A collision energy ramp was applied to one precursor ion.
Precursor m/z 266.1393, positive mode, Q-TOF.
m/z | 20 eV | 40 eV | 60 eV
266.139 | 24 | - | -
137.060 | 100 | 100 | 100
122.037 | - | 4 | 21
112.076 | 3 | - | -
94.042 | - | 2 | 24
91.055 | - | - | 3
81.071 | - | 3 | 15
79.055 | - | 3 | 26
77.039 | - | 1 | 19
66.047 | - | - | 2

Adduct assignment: [M+H]+. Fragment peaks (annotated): 137.060 C8H9O2+, 122.037 C7H6O2+, 94.042 C6H6O+, 81.071 C6H9+, 79.055 C6H7+, 77.039 C6H5+. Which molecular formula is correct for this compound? C14H19NO4. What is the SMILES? CCc1cc(C)c(C(=O)N2CCC(C(=O)O)CC2)o1.
